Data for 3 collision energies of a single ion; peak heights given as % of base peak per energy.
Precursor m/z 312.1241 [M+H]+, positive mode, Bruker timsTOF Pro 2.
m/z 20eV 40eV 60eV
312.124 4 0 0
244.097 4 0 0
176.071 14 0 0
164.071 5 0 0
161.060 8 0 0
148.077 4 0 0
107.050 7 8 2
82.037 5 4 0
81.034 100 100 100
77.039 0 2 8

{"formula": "C18H17NO4", "smiles": "O=C(COc1ccccc1)N(Cc1ccco1)Cc1ccco1", "name": "N,N-bis[(furan-2-yl)methyl]-2-phenoxyacetamide"}
